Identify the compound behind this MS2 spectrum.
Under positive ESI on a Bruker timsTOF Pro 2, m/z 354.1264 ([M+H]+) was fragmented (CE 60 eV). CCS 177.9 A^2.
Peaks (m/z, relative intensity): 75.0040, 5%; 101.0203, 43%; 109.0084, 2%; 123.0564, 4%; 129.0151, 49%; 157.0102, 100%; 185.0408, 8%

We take [M+H]+, so the intact neutral weighs 354.1264 - 1.0073 = 353.1191 Da.
Elemental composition C16H17F2N3O4 (+1.2 ppm, RDBE 9), picked from 81 formulas within 10 ppm.
Product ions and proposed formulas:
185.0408 C9H7F2O2+, loss of C7H11N3O2
157.0102 C7H3F2O2+, loss of C9H15N3O2
129.0151 C6H3F2O+, loss of C10H15N3O3
101.0203 C5H3F2+, loss of C11H15N3O4
Which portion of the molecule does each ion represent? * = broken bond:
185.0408 *C(=O)c1c(F)ccc(OCC)c1F
157.0102 *Oc1ccc(F)c(C(*)=O)c1F
129.0151 *Oc1ccc(F)c(*)c1F
Hence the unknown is CCOc1ccc(F)c(C(=O)N2CC(O)CC2c2nc(C)no2)c1F, corresponding to C16H17F2N3O4.
